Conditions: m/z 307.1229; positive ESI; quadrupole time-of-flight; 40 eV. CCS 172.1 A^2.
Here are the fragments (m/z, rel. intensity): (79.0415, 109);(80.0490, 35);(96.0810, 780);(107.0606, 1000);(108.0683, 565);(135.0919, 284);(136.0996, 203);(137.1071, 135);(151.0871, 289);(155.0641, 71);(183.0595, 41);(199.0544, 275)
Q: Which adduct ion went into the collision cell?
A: [M+H]+
Q: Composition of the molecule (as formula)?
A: C14H18N4O2S
Q: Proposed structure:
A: CC1CCCc2nc(S(=O)(=O)N(C)c3cccnc3)cn21
